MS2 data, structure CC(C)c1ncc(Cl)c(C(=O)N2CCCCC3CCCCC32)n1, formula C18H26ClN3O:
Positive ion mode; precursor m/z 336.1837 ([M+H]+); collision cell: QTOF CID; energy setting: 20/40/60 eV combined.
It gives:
| m/z | rel. int. |
|---|---|
| 67.0545 | 7 |
| 81.0700 | 19 |
| 85.9792 | 6 |
| 95.0857 | 24 |
| 112.9903 | 20 |
| 155.0374 | 28 |
| 200.0587 | 10 |
| 212.0587 | 10 |
| 336.1843 | 100 |
